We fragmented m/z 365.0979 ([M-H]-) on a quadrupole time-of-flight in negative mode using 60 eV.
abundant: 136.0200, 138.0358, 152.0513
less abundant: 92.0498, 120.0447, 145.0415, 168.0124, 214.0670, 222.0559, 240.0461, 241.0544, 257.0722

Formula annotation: C17H19FN2O4S. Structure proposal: C(=O)(c1ccccc1NS(C)(=O)=O)N(C)Cc1ccc(OC)c(F)c1.
